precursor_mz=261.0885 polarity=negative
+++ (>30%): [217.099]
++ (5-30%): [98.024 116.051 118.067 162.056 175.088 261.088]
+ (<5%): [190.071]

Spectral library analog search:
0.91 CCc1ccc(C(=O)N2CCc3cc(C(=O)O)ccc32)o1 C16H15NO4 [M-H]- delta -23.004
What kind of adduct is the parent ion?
[M-H]-
Formulas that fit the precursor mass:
C13H14N2O4 (+1.6 ppm), C10H18ClF3O2 (+3.9 ppm), C9H18F3O3P (+4.6 ppm); 21 CHNOPSFCl formulas within 10 ppm
Formula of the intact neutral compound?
C13H14N2O4
Assign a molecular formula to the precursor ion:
C13H13N2O4-
Any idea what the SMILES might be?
CC(=O)NCC(=O)N1CCc2cc(C(=O)O)ccc21
MS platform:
Bruker timsTOF Pro 2
Collision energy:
stepped 20/40/60 eV
Collision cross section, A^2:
170.7
